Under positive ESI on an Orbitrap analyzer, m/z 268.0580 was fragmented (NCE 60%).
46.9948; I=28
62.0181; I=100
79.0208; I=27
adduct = [M+Na]+
candidate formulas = C13H11NO4 (-0.1 ppm), C5H13ClFN5O3 (-1.3 ppm), C8H14F3NO2S (-3.9 ppm); 9 CHNOPSFCl formulas within 5 ppm
formula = C13H11NO4
